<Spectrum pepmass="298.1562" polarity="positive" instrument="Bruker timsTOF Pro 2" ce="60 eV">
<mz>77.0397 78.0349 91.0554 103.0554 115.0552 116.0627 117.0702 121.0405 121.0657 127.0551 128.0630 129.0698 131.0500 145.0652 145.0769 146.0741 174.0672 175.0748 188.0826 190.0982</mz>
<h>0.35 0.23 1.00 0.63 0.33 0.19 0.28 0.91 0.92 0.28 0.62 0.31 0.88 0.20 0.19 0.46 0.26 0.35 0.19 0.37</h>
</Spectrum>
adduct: [M+H]+
neutral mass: 297.1477
candidate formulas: C11H25Cl2N5 (+0.7 ppm), C15H24NO3P (-1.5 ppm), C8H21FN7O2P (+3.7 ppm), C17H19N3O2 (+4.0 ppm); 22 CHNOPSFCl formulas within 10 ppm
formula: C17H19N3O2
fragments: 190.0982 C10H12N3O+; 146.0741 C8H8N3+; 131.0500 C9H7O+; 128.0630 C10H8+; 121.0657 C8H9O+; 121.0405 C6H5N2O+; 103.0554 C8H7+; 91.0554 C7H7+
smiles: C1CCN(c2cc(C(N)=O)ccn2)C1c1ccc(OC)cc1
